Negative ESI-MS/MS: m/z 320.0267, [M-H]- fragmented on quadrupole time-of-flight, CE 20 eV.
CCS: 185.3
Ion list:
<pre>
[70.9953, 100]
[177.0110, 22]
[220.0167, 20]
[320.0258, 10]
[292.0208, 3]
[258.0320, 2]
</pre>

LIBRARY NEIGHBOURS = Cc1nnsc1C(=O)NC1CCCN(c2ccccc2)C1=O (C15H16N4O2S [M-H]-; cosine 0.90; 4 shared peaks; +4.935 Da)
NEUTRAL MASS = 321.0339
CANDIDATE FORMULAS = C14H12ClN3O2S (+0.3 ppm), C7H11F3N3O6P (+0.7 ppm), C13H17Cl2NO2S (-5.4 ppm), C6H11Cl2F2N7O2 (+6.4 ppm), C11H13Cl2F4NO (+9.2 ppm); 81 CHNOPSFCl formulas within 10 ppm
FORMULA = C14H12ClN3O2S
SMILES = Cc1nnsc1C(=O)NC(C)c1cc2cc(Cl)ccc2o1
